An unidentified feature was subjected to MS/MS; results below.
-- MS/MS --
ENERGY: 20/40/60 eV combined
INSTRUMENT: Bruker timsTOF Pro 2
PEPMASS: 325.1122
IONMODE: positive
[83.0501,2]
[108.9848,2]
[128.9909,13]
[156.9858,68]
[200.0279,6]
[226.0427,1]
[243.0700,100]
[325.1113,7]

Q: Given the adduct [M+H]+, what is the neutral mass? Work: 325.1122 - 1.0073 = 324.1049 Da.
Taking C16H18ClFN2O2 from the 64 candidates at 10 ppm (+2.6 ppm error, RDBE 8).
Observed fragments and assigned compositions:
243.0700 C11H13ClFN2O+, loss of C5H6O
200.0279 C9H8ClFNO+, loss of C7H11NO
156.9858 C7H3ClFO+, loss of C9H16N2O
128.9909 C6H3ClF+, loss of C10H16N2O2
Portions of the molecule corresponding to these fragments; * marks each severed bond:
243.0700 *N1CCN(C(=O)c2ccc(Cl)cc2F)CC1
156.9858 *C(=O)c1ccc(Cl)cc1F
128.9909 *c1ccc(Cl)cc1F
It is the C16H18ClFN2O2 compound drawn as O=C(c1ccc(Cl)cc1F)N1CCN(C(=O)C2CCC2)CC1.
